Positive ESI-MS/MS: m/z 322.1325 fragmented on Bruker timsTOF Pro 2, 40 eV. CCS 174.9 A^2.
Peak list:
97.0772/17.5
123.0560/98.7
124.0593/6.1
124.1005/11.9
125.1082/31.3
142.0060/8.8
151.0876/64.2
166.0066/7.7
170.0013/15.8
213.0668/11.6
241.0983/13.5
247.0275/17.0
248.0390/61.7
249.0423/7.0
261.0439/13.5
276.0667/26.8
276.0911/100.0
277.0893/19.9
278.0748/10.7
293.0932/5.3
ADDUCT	[M+H]+
FORMULA	C16H20ClN3O2
NAME	N-(3-chloro-2-ethoxyphenyl)-1-ethyl-3,5-dimethyl-1H-pyrazole-4-carboxamide
SMILES	CCOc1c(Cl)cccc1NC(=O)c1c(C)nn(CC)c1C
